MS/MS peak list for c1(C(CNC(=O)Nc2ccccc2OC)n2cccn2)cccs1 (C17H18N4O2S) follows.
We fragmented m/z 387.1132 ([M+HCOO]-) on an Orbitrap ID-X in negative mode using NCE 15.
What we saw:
+++ (>30%): 165.0659, 44.9976
++ (5-30%): 341.1064 [C17H17N4O2S-], 41.9980 [CNO-]
+ (<5%): 122.0605 [C7H8NO-]
